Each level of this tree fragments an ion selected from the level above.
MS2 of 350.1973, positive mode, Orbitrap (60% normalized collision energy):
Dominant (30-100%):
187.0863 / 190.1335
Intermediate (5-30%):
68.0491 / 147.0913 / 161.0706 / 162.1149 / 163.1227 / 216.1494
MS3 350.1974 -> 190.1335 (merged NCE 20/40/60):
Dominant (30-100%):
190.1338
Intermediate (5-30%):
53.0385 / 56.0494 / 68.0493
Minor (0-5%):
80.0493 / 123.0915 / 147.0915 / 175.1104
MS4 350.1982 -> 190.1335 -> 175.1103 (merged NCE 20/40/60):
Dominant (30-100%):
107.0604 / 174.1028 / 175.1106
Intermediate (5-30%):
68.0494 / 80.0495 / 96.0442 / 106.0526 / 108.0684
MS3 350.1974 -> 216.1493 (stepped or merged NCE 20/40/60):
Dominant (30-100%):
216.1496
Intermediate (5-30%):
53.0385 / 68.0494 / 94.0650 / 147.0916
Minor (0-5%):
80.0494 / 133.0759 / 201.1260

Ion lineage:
C20H24N5O+ -(C9H8N2O)-> C11H16N3+ -(CH3)-> C10H13N3+
C20H24N5O+ -(C7H6N2O)-> C13H18N3+
Q: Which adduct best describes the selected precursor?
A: [M+H]+
Q: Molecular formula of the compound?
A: C20H23N5O
Q: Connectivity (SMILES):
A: CCc1cc(N2CCN(c3nc4ccccc4o3)CC2)nc(C2CC2)n1
